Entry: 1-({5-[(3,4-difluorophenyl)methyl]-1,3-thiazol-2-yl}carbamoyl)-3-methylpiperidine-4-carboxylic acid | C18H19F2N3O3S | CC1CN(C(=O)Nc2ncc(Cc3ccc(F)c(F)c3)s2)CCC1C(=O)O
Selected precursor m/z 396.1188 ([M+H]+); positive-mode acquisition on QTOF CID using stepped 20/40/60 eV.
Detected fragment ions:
strong (over 30%) | 144.102 [C7H14NO2+], 253.025 [C11H7F2N2OS+], 396.119 [C18H20F2N3O3S+]
medium (5 to 30%) | 79.054 [C6H7+], 81.070 [C6H9+], 98.097 [C6H12N+], 124.076 [C7H10NO+], 126.092 [C7H12NO+], 127.036 [C7H5F2+], 142.087 [C7H12NO2+], 170.082 [C8H12NO3+], 227.045, 255.022
weak (up to 5%) | 82.029 [C4H4NO+], 96.081 [C6H10N+], 109.065 [C7H9O+], 128.071 [C6H10NO2+], 152.071 [C8H10NO2+]
CCS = 197.8
